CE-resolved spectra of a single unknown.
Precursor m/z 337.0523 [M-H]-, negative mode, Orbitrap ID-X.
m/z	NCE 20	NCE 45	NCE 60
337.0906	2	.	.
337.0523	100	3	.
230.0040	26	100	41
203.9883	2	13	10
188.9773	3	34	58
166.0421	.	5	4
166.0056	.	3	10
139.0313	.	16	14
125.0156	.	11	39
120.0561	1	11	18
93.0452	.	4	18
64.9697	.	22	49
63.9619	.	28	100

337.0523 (C14H14ClN4O2S-) rules the low-energy spectrum, and 63.9619 (O2S-) rules the high-energy one.
Question: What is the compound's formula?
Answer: C14H15ClN4O2S
Question: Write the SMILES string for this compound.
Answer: Cc1ccc(S(=O)(=O)NC2CN(c3cnccn3)C2)cc1Cl
